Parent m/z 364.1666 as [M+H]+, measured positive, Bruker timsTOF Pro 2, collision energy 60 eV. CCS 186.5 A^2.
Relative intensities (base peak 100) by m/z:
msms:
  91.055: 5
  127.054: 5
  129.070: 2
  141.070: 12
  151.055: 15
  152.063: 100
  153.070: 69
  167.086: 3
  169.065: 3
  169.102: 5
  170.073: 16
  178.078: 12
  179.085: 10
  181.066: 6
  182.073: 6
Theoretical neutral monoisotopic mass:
363.1583
Formula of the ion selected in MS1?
C21H22N3O3+
Major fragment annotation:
181.066 C13H9O+, 179.085 C14H11+, 178.078 C14H10+, 153.070 C12H9+, 152.063 C12H8+, 151.055 C12H7+, 141.070 C11H9+, 91.055 C7H7+
Provide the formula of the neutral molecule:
C21H21N3O3
Unsaturation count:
13
SMILES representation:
CC(Oc1ccc(-c2ccccc2)cc1)C(=O)NCc1nc(C2CC2)no1
